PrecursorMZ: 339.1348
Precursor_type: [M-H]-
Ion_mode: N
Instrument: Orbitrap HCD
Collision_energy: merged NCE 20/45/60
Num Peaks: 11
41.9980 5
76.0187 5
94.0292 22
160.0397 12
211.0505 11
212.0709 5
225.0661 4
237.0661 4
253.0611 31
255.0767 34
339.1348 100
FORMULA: C19H20N2O4
SMILES: CC(=O)c1cccc(NC(=O)c2ccc(OC3CCOCC3)nc2)c1
